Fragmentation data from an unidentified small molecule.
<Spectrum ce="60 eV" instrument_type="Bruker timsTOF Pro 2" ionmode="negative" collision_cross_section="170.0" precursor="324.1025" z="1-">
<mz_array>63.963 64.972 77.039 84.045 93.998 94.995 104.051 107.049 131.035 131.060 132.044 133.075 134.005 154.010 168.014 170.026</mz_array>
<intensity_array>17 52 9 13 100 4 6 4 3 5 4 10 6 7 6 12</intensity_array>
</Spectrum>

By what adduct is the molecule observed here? [M-H]-
Neutral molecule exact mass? 325.1096
Proposed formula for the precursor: C14H18N3O4S-
Top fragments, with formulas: 170.026 C10H4NO2-, 168.014 C7H6NO2S-, 104.051 C7H6N-, 93.998 CH4NO2S-, 84.045 C4H6NO-, 77.039 C6H5-, 64.972 HO2S-, 63.963 O2S-
Looking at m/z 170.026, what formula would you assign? C10H4NO2-
Mass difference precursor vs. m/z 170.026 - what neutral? C4H14N2O2S
Which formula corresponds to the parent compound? C14H19N3O4S
From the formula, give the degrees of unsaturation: 7
What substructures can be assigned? amide, lactam, sulfonamide, benzene ring
Give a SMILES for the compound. CNS(=O)(=O)c1cccc(CNC(=O)CN2CCCC2=O)c1
